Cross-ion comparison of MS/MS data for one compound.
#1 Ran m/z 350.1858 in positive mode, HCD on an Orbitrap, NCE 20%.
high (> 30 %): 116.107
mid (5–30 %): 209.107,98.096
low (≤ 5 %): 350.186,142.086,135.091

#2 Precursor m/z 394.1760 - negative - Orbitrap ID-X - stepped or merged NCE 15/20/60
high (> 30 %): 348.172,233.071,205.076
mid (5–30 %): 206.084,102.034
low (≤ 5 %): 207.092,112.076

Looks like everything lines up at 349.1785 from 350.1858 as [M+H]+, 349.1778 from 394.1760 as [M+HCOO]- neutral.
1. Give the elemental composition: C21H23N3O2
2. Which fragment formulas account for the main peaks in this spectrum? from the [M+H]+ precursor, 209.107 C14H13N2+, 142.086 C7H12NO2+, 116.107 C6H14NO+, 98.096 C6H12N+
3. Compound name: rac-(2R,5S)-5-hydroxy-2-methyl-N-(2-phenyl-1H-indol-3-yl)piperidine-1-carboxamide
4. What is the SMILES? CC1CCC(O)CN1C(=O)Nc1c(-c2ccccc2)[nH]c2ccccc12
